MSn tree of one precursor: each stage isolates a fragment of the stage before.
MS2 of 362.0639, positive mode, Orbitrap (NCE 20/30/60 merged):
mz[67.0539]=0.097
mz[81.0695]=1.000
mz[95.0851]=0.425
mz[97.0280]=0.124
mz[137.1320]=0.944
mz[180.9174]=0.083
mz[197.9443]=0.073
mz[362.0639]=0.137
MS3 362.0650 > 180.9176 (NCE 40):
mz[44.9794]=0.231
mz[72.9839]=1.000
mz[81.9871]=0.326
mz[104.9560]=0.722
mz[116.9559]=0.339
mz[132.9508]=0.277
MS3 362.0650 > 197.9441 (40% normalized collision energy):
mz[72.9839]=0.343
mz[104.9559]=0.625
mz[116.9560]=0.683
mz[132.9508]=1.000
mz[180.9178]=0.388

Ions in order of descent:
C15H21ClNO3S2+ -(C11H19NO)-> C4H2ClO2S2+
C15H21ClNO3S2+ -(C11H16O)-> C4H5ClNO2S2+
ADDUCT	[M+H]+
FORMULA	C15H20ClNO3S2
SMILES	O=C(NS(=O)(=O)c1sccc1Cl)C1CCC2CCCCC2C1
